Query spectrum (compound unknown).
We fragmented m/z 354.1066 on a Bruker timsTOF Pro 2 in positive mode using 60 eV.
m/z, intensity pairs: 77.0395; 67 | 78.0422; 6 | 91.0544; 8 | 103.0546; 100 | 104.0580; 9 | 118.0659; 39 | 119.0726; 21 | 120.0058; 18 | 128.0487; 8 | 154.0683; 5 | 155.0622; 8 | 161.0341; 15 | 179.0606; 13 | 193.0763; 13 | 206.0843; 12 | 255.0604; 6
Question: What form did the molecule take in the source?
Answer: [M+H]+
Question: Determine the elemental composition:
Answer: C16H14F3N3O3
Question: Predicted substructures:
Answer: carboxylic acid, amide, benzene ring, pyrimidine, trifluoromethyl
Question: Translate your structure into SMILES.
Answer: Cc1cc(C(=O)NC(Cc2ccccc2)C(=O)O)nc(C(F)(F)F)n1
